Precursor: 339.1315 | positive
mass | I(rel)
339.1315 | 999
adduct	[M+Na]+
neutral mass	316.1423
candidate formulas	C17H20N2O4 (-0.1 ppm), C17H26ClFS (-1.6 ppm), C12H21ClN6O2 (+2.6 ppm), C18H21FN2S (+4.2 ppm), C18H16N6 (-4.3 ppm); 21 CHNOPSFCl formulas within 5 ppm
formula	C17H20N2O4
precursor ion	C17H20N2NaO4+
instrument	Orbitrap ID-X
collision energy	merged NCE 20/45/60
